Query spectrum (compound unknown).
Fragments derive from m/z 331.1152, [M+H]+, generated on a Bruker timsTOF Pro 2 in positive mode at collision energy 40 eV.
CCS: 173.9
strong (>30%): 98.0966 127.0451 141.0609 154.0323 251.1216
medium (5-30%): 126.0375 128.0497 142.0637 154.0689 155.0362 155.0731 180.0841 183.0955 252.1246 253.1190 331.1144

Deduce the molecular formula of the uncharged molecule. C14H22N2O3S2. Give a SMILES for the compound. CCc1nc(C)c(C(=O)N2CCCC(S(C)(=O)=O)CC2)s1.
